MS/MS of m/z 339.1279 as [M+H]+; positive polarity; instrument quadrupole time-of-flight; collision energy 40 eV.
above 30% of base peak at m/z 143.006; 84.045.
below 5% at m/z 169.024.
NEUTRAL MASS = 338.1197
FORMULA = C17H20ClFN2O2
PRECURSOR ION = C17H21ClFN2O2+
SMILES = O=C1CCC(C(=O)NCC2(c3ccc(F)cc3Cl)CCCC2)N1
